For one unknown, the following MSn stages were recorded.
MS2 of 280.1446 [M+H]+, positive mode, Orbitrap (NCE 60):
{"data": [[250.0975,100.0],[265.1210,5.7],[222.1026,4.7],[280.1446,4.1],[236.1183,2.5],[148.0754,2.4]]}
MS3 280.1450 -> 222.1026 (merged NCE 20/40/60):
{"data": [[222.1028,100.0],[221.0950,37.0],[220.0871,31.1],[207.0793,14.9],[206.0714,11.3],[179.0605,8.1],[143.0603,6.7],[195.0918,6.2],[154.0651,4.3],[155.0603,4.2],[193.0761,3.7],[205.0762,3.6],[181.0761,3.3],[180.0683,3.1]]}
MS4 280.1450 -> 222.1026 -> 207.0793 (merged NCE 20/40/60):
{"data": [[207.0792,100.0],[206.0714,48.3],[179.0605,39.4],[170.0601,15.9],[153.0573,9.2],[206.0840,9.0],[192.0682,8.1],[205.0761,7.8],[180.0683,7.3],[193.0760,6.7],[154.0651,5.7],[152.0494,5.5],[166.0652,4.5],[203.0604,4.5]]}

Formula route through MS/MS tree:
C17H18N3O+ -(C3H6O)-> C14H12N3+ -(CH3)-> C13H9N3+
What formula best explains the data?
C17H17N3O
What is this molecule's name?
Verubulin
Q: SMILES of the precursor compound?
COc1ccc(N(C)c2nc(C)nc3ccccc23)cc1
